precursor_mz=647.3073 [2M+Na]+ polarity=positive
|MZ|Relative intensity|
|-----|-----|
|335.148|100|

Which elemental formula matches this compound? C17H20N4O2
Fragmentation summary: 335.148 C17H20N4NaO2+
Instrument: Bruker timsTOF Pro 2
Energy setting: 60 eV
Collision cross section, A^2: 247.6
